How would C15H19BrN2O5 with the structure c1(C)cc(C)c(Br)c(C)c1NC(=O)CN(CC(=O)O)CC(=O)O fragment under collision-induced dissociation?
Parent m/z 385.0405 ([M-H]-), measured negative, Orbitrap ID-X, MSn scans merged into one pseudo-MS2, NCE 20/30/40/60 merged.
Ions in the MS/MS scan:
78.918 100 Br-
297.060 52 C13H18BrN2O-
307.007 46 C13H12BrN2O2-
367.028 34 C15H16BrN2O4-
279.049 27 C13H16BrN2-
385.039 21 C15H18BrN2O5-
65.998 18 C3NO-
341.049 12 C14H18BrN2O3-
212.007 6 C9H11BrN-
100.040 6 C4H6NO2-
295.044 6 C13H16BrN2O-
281.028 4 C12H14BrN2O-
128.035 3 C5H6NO3-
172.024 2 C6H6NO5-
